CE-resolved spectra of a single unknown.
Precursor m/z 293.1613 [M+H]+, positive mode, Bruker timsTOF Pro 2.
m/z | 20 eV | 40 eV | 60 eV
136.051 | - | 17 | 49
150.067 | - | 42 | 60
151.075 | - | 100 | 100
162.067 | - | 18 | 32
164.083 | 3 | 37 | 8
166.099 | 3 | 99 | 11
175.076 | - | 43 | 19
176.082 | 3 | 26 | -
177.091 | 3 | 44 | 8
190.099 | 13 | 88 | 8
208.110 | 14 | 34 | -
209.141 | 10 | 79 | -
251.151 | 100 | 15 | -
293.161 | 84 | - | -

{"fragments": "251.151 C12H19N4O2+, 209.141 C10H17N4O+, 208.110 C10H14N3O2+, 190.099 C10H12N3O+, 176.082 C9H10N3O+, 166.099 C8H12N3O+, 164.083 C8H10N3O+, 162.067 C8H8N3O+", "formula": "C14H20N4O3", "smiles": "COc1ccc(NC(C)=O)c(N2CCN(C(C)=O)CC2)n1"}
